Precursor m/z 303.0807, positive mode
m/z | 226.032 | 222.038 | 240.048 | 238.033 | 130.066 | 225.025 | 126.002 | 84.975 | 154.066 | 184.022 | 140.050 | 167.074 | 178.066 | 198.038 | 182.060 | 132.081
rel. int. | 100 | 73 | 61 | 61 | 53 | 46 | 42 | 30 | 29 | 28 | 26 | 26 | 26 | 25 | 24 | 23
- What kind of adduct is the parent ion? [M+H]+
- MolecularFormula: C15H14N2O3S
- Proposed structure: Cc1nscc1C(=O)N1CCC(C(=O)O)c2ccccc21
- MS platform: Bruker timsTOF Pro 2
- Collision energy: 60 eV
- CCS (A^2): 166.2
